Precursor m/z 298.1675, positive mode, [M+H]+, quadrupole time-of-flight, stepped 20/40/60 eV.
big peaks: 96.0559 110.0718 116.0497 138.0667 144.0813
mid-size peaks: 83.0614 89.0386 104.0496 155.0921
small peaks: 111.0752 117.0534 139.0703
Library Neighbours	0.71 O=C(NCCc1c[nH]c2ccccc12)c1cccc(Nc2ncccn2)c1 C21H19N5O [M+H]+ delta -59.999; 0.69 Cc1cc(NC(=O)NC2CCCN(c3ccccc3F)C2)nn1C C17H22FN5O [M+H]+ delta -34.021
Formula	C16H19N5O
Fragments	138.0667 C6H8N3O+, 110.0718 C5H8N3+, 96.0559 C4H6N3+
Smiles	Cn1ncc(CCC(=O)NC(C)(C)c2cccc(C#N)c2)n1
